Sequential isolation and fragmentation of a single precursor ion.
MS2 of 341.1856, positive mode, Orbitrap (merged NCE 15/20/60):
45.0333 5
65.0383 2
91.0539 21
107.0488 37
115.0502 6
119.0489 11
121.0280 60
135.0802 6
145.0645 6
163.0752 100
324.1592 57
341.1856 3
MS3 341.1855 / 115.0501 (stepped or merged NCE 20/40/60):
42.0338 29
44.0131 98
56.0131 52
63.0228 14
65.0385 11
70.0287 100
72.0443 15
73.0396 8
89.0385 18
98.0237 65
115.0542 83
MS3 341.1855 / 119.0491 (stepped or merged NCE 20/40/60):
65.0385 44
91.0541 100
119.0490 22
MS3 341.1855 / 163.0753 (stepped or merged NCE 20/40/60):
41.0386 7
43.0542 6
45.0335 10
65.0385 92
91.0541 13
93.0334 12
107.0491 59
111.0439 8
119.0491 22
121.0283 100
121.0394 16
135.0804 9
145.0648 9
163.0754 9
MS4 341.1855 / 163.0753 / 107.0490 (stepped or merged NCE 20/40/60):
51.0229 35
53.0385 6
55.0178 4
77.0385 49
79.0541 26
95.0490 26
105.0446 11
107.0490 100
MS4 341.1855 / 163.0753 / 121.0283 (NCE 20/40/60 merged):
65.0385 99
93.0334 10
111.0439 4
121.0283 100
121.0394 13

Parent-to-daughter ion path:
C20H25N2O3+, minus C16H18O gives C4H7N2O2+
C20H25N2O3+, minus C12H18N2O2 gives C8H7O+
C20H25N2O3+, minus C10H14N2O gives C10H11O2+, minus C3H4O gives C7H7O+
C20H25N2O3+, minus C10H14N2O gives C10H11O2+, minus C3H6 gives C7H5O2+
Adduct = [M+H]+
Formula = C20H24N2O3
Smiles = CCCOc1ccccc1C(=O)N(CCC(N)=O)Cc1ccccc1
